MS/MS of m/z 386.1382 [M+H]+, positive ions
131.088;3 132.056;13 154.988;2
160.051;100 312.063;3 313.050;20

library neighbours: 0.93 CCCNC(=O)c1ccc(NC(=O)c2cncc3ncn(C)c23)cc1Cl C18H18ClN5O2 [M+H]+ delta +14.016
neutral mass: 385.1306
candidate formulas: C19H20ClN5O2 (+1.0 ppm), C11H24ClF4N5OS (-4.4 ppm), C17H19ClF3N5 (+7.3 ppm), C16H24ClN5O2S (-7.8 ppm); 113 CHNOPSFCl formulas within 10 ppm
formula: C19H20ClN5O2
fragments: 313.050 C15H10ClN4O2+; 160.051 C8H6N3O+; 132.056 C7H6N3+
groups: amide; benzene ring; pyridine; imidazole; aryl chloride
smiles: CC(C)CNC(=O)c1ccc(NC(=O)c2cncc3ncn(C)c23)cc1Cl
name: N-{3-chloro-4-[(2-methylpropyl)carbamoyl]phenyl}-1-methyl-1H-imidazo[4,5-c]pyridine-7-carboxamide
instrument: Bruker timsTOF Pro 2
collision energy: 40 eV
ccs: 194.3
